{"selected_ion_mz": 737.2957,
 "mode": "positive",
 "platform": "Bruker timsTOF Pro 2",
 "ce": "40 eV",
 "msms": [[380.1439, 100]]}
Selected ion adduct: [2M+Na]+. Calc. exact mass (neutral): 357.1525. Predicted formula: C14H18F3N7O. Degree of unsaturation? 8.
